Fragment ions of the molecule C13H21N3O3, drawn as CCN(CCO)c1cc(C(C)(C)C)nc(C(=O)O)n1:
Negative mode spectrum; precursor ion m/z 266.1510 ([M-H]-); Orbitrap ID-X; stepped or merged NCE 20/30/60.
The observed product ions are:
"m/e","norm. int."
"266.150","100.0"
"236.140","5.2"
"222.161","28.6"
"194.129","19.3"
"192.150","12.2"
"178.134","5.5"
"164.119","5.9"
"135.092","7.0"
